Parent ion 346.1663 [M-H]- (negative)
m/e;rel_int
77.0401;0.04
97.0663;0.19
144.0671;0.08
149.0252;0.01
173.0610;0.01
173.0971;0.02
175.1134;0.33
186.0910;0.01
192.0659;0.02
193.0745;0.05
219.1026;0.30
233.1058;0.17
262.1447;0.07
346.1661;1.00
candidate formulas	C15H21F4N5 (+0.8 ppm), C19H25NO5 (+0.9 ppm), C20H29NS2 (-1.6 ppm), C13H26N5O4P (+3.8 ppm), C9H26FN7O4S (-4.4 ppm); 42 CHNOPSFCl formulas within 10 ppm
formula	C19H25NO5
name	2-{4-[2-(cyclopentyloxy)-2-phenylacetyl]morpholin-2-yl}acetic acid
smiles	O=C(O)CC1CN(C(=O)C(OC2CCCC2)c2ccccc2)CCO1
instrument	Bruker timsTOF Pro 2
collision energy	stepped 20/40/60 eV
ccs	187.8
